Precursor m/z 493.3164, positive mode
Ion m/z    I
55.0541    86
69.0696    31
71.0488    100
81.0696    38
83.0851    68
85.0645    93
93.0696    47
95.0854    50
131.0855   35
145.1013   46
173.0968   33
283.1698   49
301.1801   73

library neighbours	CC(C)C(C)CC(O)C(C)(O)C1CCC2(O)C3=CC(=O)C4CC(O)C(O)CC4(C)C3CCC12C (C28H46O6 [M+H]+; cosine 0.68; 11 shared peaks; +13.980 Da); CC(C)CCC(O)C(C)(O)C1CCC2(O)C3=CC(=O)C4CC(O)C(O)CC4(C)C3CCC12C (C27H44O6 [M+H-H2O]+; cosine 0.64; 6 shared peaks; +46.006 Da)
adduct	[M+H-H2O]+
candidate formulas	C24H51ClN4OS2 (+0.8 ppm), C28H46O8 (+0.8 ppm), C20H41F3N10S (+1.6 ppm), C29H42N4O4 (-1.8 ppm), C21H44ClFN8O3 (-2.4 ppm); 58 CHNOPSFCl formulas within 5 ppm
formula	C28H46O8
rdbe	6
smiles	CC(CC(O)C(C)(O)C1CCC2(O)C3=CC(=O)C4CC(O)C(O)CC4(C)C3CCC12C)C(C)(O)CO
reported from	Chenopodium quinoa
instrument	Orbitrap ID-X
collision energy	NCE 60
